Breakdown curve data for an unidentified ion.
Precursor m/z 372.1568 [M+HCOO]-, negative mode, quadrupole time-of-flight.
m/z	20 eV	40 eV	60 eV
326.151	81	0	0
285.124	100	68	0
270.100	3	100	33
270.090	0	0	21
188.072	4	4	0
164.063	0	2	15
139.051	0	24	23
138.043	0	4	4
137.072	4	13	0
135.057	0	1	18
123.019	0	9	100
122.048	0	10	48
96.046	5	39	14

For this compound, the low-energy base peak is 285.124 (C16H17N2O3-) and the high-energy base peak is 123.019 (C5H3N2O2-).
{"fragments": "326.151 C18H20N3O3-, 285.124 C16H17N2O3-, 139.051 C6H7N2O2-, 137.072 C7H9N2O-, 135.057 C7H7N2O-, 123.019 C5H3N2O2-, 96.046 C5H6NO-", "formula": "C18H21N3O3", "smiles": "o1nc(C)c(NC(=O)NCC2Cc3ccccc3CO2)c1C1CC1"}
